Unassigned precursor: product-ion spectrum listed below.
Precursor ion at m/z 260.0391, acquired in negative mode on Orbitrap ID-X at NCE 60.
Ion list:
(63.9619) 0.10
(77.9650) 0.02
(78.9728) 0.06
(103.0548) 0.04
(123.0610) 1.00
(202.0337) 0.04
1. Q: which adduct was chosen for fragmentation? [M-H]-
2. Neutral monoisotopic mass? 261.0471
3. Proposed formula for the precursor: C10H11FNO4S-
4. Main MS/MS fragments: 202.0337 C8H9FNO2S-; 123.0610 C8H8F-; 103.0548 C8H7-; 78.9728 HNO2S-; 63.9619 O2S-
5. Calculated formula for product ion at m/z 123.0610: C8H8F-
6. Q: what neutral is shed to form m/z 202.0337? C2H2O2
7. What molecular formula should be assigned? C10H12FNO4S
8. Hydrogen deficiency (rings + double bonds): 5
9. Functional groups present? carboxylic acid, sulfonamide, benzene ring, aryl fluoride
10. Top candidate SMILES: Cc1cc(F)cc(C)c1S(=O)(=O)NCC(=O)O
